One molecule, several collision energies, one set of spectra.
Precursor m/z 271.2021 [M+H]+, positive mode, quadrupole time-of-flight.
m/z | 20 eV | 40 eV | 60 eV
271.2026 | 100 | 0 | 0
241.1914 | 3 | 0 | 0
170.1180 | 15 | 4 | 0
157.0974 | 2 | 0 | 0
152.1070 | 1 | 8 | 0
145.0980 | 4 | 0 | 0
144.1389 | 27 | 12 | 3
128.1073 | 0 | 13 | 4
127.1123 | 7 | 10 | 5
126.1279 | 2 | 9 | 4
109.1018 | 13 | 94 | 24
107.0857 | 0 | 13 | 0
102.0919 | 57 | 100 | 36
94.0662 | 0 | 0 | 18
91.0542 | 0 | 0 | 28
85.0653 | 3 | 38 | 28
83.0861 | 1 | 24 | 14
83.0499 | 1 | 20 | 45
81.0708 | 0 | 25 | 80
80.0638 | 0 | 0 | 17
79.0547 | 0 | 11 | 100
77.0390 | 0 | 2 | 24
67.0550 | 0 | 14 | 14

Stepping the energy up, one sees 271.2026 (C14H27N2O3+) lose its lead to 79.0547 (C6H7+).
- Write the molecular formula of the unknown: C14H26N2O3
- Elucidated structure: CC(C)C1OCCC1CNC(=O)NCC1CCOC1
- Proper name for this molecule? 1-[(oxolan-3-yl)methyl]-3-{[(2R,3R)-2-(propan-2-yl)oxolan-3-yl]methyl}urea
